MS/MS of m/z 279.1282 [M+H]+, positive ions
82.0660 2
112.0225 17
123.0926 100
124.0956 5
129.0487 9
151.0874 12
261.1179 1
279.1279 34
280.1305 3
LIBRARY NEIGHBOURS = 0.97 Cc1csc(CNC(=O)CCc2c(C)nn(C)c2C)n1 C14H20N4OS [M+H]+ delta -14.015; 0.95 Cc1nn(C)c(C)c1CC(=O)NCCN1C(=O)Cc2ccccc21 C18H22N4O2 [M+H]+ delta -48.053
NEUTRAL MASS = 278.1201
CANDIDATE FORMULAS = C10H19FN4O2S (-1.3 ppm), C13H18N4OS (+2.8 ppm), C14H19N2O2P (+9.0 ppm); 21 CHNOPSFCl formulas within 10 ppm
FORMULA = C13H18N4OS
PRECURSOR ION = C13H19N4OS+
GROUPS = amide, pyrazole, thiazole
SMILES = Cc1csc(CNC(=O)Cc2c(C)nn(C)c2C)n1
INSTRUMENT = Bruker timsTOF Pro 2
COLLISION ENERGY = stepped 20/40/60 eV
CCS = 168.6
